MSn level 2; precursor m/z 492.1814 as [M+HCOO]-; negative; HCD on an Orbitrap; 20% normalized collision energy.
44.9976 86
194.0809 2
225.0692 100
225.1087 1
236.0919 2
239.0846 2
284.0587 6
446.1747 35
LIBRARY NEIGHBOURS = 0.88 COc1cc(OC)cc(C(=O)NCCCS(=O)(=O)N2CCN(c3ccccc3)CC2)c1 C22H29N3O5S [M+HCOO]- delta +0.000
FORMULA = C22H29N3O5S
PRECURSOR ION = C23H30N3O7S-
FRAGMENTS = 446.1747 C22H28N3O5S-; 284.0587 C12H14NO5S-; 225.0692 C10H13N2O2S-
SMILES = COc1ccc(CC(=O)NCCS(=O)(=O)N2CCN(c3ccccc3)CC2)cc1OC
